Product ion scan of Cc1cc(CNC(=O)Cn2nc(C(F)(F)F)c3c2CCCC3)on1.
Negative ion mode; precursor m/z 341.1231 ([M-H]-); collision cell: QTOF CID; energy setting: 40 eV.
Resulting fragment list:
m/z          rel_int (%)  annotation
--------------------------------------
68.9955      7            CF3-
96.0093      17
143.0618     28           C9H7N2-
149.0529     2
155.0432     6
159.0560     3            C9H7N2O-
163.0681     39           C9H8FN2-
169.0582     30           C8H7F2N2-
183.0741     10           C9H9F2N2-
187.0491     7            C8H6F3N2-
188.0574     8            C8H7F3N2-
189.0649     100          C8H8F3N2-
203.0805     7            C9H10F3N2-
229.0585     2
CCS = 178.0
